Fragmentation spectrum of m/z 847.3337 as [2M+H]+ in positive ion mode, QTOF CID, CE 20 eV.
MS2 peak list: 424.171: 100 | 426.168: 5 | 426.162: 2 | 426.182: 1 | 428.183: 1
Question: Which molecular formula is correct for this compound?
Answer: C23H25N3O3S
